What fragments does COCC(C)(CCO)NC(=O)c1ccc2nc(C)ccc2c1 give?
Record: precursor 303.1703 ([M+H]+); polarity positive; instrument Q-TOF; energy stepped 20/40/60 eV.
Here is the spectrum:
303.171, 100.0% C17H23N2O3+
187.087, 89.4% C11H11N2O+
169.076, 8.8% C11H9N2+
144.081, 28.0% C10H10N+
143.073, 25.6% C10H9N+
142.066, 13.1% C10H8N+
128.050, 5.6% C9H6N+
115.055, 3.4%
103.054, 2.2%
